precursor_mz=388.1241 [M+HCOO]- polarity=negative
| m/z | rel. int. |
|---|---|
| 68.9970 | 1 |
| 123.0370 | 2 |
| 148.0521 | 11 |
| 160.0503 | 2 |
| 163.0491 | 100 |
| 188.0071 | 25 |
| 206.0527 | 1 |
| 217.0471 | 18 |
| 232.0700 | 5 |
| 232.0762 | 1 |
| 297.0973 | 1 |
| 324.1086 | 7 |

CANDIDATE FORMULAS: C14H16F3N5O2 (+0.8 ppm), C13H23F2NO5S (-1.8 ppm), C12H21F3N3O3P (-4.0 ppm), C14H22ClN5OS (+7.4 ppm), C13H22N5O2PS (+7.9 ppm); 59 CHNOPSFCl formulas within 10 ppm
FORMULA: C14H16F3N5O2
FRAGMENTS: 324.1086 C14H13F3N5O-, 232.0700 C9H9F3N3O-, 188.0071 C6HF3N3O-, 163.0491 C6H6F3N2-, 148.0521 C7H6N3O-
SMILES: CCn1cc(C(=O)NC2CC(O)C2n2cccn2)c(C(F)(F)F)n1
INSTRUMENT: Bruker timsTOF Pro 2
COLLISION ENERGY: 40 eV
CCS: 182.1
